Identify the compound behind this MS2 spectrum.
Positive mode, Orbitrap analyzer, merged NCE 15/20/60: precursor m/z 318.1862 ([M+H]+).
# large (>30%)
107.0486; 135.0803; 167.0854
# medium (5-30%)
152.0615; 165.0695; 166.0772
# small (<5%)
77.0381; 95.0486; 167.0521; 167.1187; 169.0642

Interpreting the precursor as [M+H]+ gives M = 318.1862 - 1.0073, i.e. 317.1789 Da.
Even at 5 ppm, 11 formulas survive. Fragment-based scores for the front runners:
C19H24FNO2 -0.6 ppm, 91%
C10H26F2N5O2P -0.9 ppm, 49%
C12H24FN7S -2.7 ppm, 60%
C22H23NO +3.0 ppm, 99%
C12H21F2N7O +4.3 ppm, 99%
Parsimony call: C22H23NO (+3.0 ppm, RDBE 12) beats C12H21F2N7O, which covers the fragments equally but needs more heteroatom kinds.
Taking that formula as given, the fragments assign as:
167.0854 C13H11+, loss of C9H13NO
166.0772 C13H10+, loss of C9H14NO
165.0695 C13H9+, loss of C9H15NO
135.0803 C9H11O+, loss of C13H13N
107.0486 C7H7O+, loss of C15H17N; hydroxybenzyl
Candidate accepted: c1(OCC)ccc(CNC(c2ccccc2)c2ccccc2)cc1, C22H23NO.
